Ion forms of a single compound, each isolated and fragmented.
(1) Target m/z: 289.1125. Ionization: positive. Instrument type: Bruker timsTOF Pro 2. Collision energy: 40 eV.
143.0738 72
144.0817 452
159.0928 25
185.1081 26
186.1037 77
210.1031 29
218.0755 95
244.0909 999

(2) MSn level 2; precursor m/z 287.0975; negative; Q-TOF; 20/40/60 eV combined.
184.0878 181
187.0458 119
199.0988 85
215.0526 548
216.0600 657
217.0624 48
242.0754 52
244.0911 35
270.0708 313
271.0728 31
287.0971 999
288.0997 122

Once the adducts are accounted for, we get 288.1052 from 289.1125 as [M+H]+, 288.1048 from 287.0975 as [M-H]-.
{"formula": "C14H16N4OS", "fragments": "from the [M+H]+ precursor, 244.0909 C13H14N3S+, 218.0755 C11H12N3S+, 186.1037 C11H12N3+", "name": "2-{[5-(2,3-dihydro-1H-inden-5-yl)-1H-1,2,4-triazol-3-yl]sulfanyl}propanamide", "smiles": "CC(Sc1n[nH]c(-c2ccc3c(c2)CCC3)n1)C(N)=O"}
